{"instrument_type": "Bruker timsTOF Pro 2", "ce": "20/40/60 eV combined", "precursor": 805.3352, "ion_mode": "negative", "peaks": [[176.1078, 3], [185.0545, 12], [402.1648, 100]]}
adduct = [2M-H]-
formula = C21H23F2N3O3
name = 2-[(4-tert-butylphenyl)formamido]-N-{[(3,4-difluorophenyl)carbamoyl]methyl}acetamide
smiles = CC(C)(C)c1ccc(C(=O)NCC(=O)NCC(=O)Nc2ccc(F)c(F)c2)cc1
